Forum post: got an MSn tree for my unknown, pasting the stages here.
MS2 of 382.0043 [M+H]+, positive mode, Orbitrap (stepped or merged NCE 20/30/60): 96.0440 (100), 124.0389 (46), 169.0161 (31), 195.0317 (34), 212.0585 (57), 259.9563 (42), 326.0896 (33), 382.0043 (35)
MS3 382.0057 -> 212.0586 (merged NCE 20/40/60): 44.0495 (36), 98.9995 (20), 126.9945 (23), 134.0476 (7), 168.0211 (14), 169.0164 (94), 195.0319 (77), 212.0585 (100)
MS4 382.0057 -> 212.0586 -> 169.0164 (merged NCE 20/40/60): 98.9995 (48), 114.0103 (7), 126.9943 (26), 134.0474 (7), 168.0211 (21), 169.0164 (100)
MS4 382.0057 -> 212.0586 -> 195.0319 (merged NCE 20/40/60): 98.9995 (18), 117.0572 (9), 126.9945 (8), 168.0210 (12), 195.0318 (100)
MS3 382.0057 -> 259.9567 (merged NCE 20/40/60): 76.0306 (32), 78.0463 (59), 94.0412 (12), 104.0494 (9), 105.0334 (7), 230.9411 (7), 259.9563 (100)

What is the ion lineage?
C14H13IN3O2+ -(C6H6N2O)-> C8H7INO+
Q: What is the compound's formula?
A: C14H12IN3O2
Q: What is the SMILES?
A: COc1ccc(C=NNC(=O)c2ccccn2)cc1I
